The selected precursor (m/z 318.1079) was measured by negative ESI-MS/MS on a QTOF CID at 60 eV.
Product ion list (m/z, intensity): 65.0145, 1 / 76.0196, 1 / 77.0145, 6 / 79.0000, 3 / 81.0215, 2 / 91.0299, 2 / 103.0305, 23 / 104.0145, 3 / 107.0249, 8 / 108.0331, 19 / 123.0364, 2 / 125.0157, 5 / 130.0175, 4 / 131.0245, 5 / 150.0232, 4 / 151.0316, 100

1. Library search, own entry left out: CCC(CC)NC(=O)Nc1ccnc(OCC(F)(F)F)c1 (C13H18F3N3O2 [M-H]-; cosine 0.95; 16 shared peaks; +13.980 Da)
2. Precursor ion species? [M-H]-
3. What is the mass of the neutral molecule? 319.1144
4. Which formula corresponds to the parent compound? C13H16F3N3O3
5. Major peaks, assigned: 151.0316 C7H4FN2O-; 108.0331 C5H4N2O-; 103.0305 C6H3N2-
6. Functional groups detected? urea, pyridine, trifluoromethyl
7. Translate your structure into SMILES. CC1(NC(=O)Nc2ccnc(OCC(F)(F)F)c2)CCOC1
